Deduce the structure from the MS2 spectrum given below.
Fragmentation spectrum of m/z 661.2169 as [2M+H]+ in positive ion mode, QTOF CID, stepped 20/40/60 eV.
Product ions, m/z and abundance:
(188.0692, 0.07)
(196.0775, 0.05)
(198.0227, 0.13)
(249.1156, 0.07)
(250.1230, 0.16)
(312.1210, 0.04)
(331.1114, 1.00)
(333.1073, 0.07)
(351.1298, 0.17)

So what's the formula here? C17H18N2O3S. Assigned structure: c12c(C)cccc1N(C(=O)c1cc(C)ccc1S(N)(=O)=O)CC2.
